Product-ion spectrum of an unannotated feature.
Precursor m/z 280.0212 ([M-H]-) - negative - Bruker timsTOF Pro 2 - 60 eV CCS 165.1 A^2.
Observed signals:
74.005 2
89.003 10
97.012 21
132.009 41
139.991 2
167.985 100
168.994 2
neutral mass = 281.0277
formula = C13H12ClNO2S
groups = amide, methoxy, benzene ring, thiophene, aryl chloride
smiles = COc1ccc(NC(=O)c2ccc(C)s2)cc1Cl
